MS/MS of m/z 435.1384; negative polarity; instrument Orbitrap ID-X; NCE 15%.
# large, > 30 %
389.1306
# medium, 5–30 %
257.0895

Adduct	[M+HCOO]-
Formula	C15H18N8O5
Class	Purine nucleosides
Smiles	c1c(C(=O)NC)cnn1-c1nc(N)c2ncn(C3OC(CO)C(O)C3O)c2n1
Name	Regadenoson
